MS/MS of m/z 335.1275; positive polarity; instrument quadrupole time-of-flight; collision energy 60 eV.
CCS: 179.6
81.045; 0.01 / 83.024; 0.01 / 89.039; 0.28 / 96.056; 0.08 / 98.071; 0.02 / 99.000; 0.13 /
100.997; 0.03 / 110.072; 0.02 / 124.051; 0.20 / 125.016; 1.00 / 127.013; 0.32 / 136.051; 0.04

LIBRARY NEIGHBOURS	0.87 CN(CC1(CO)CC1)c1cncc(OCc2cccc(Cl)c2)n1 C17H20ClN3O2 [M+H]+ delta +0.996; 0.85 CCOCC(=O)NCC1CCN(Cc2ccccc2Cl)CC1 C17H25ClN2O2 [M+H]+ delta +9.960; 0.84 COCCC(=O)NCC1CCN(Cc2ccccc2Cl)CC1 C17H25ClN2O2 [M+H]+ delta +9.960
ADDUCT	[M+H]+
FORMULA	C16H19ClN4O2
FRAGMENTS	125.016 C7H6Cl+, 124.051 C5H6N3O+, 89.039 C7H5+
NAME	N'-[(3-chlorophenyl)methyl]-N-(1-methyl-1H-pyrazol-3-yl)-N'-(propan-2-yl)ethanediamide
SMILES	CC(C)N(Cc1cccc(Cl)c1)C(=O)C(=O)Nc1ccn(C)n1
